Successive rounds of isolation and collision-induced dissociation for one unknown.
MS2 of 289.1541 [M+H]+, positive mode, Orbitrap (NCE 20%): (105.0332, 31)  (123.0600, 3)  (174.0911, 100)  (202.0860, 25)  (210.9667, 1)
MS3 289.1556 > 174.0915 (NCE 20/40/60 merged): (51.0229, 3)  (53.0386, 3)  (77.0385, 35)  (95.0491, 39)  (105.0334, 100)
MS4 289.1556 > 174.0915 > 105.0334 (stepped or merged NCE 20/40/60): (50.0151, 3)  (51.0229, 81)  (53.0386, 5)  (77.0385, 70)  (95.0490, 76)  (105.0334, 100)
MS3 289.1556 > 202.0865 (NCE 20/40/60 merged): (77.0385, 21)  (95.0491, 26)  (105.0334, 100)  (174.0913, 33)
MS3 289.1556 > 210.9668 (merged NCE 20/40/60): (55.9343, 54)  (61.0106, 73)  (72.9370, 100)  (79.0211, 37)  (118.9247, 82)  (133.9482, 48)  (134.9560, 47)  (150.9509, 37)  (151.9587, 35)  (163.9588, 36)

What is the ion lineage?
C16H21N2O3+ -(C5H9NO2)-> C11H12NO+ -(C4H7N)-> C7H5O+
C16H21N2O3+ -(C4H9NO)-> C12H12NO2+
formula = C16H20N2O3
smiles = O=C(C1CCCN1C(=O)c1ccccc1)N1CCOCC1
